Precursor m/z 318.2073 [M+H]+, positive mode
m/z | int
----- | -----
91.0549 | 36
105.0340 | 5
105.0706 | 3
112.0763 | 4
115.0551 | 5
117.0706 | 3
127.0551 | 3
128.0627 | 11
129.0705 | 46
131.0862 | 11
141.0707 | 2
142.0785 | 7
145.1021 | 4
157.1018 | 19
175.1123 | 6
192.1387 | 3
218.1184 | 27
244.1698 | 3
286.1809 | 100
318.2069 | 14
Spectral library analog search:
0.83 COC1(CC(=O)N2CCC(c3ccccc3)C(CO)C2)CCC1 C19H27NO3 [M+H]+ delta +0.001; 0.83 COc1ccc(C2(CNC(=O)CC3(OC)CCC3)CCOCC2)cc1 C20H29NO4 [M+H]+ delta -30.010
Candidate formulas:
C19H27NO3 (+2.9 ppm), C9H25F2N7O3 (+4.2 ppm), C13H28N5O2P (+6.2 ppm); 12 CHNOPSFCl formulas within 10 ppm
Write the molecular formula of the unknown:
C19H27NO3
Major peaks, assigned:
286.1809 C18H24NO2+; 218.1184 C13H16NO2+; 157.1018 C12H13+; 142.0785 C11H10+; 131.0862 C10H11+; 129.0705 C10H9+; 128.0627 C10H8+; 91.0549 C7H7+
Which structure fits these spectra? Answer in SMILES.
c1ccccc1C1(CNC(=O)CC2(OC)CCC2)CCOCC1
Instrument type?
Bruker timsTOF Pro 2
Collision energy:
20/40/60 eV combined
CCS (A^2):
177.6
